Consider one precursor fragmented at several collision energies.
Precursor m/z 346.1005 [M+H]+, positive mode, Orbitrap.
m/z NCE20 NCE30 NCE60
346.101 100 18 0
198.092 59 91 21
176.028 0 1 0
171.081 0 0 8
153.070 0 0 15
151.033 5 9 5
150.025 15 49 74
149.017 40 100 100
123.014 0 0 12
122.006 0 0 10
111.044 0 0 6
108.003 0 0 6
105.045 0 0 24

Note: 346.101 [C20H16N3OS+] is the top peak at low CE, replaced by 149.017 [C7H5N2S+] once the energy is high.
{"fragments": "198.092 C13H12NO+; 153.070 C12H9+; 150.025 C7H6N2S+; 149.017 C7H5N2S+; 105.045 C6H5N2+", "formula": "C20H15N3OS", "smiles": "c1c(C=NNc2nc3ccccc3s2)cccc1Oc1ccccc1"}
